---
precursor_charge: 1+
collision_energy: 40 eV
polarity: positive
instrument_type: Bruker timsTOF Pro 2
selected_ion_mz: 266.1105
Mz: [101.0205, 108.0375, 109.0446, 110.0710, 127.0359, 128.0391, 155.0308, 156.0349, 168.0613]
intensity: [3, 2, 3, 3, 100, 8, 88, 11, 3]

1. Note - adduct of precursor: [M+H]+
2. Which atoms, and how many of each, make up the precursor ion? C13H14F2N3O+
3. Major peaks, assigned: 168.0613 C9H8F2N+, 155.0308 C8H5F2O+, 127.0359 C7H5F2+
4. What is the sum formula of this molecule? C13H13F2N3O
5. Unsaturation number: 8
6. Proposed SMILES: CN(C(=O)c1cccc(C(F)F)c1)c1cnn(C)c1
